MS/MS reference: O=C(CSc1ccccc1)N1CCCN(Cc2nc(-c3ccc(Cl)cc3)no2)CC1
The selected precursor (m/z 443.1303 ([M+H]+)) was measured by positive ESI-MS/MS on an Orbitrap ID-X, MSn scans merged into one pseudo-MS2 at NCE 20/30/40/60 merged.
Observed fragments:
m/z (Th);Relative [%]
263.121;100
220.079;51
83.073;21
68.049;19
55.042;18
111.068;11
208.079;8
70.065;7
113.107;7
123.026;6
54.034;6
99.068;6
56.062;5
58.065;5
443.130;4
44.979;4
83.036;3
56.026;2
57.057;2
